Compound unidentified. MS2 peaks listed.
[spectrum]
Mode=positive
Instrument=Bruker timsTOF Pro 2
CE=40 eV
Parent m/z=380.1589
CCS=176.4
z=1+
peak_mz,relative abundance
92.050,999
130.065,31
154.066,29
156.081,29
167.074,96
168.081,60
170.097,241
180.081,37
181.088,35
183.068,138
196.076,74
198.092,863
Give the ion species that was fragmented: [M+H]+
Write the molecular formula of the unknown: C19H20F3N3O2
Q: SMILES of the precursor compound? O=C1CN(Cc2ccccc2OCc2cccnc2)CCN1CC(F)(F)F
